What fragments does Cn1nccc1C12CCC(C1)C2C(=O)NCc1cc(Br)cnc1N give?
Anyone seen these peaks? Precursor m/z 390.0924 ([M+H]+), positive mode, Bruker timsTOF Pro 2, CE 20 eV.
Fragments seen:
DOMINANT (over 30%):
206.129 [C11H16N3O+], 390.093 [C17H21BrN5O+]
INTERMEDIATE (5 to 30%):
147.093 [C9H11N2+], 184.971 [C6H6BrN2+], 189.103 [C11H13N2O+], 201.998 [C6H9BrN3+], 218.129 [C12H16N3O+], 372.083 [C17H19BrN5+]
MINOR (up to 5%):
171.092 [C11H11N2+], 373.066 [C17H18BrN4O+]
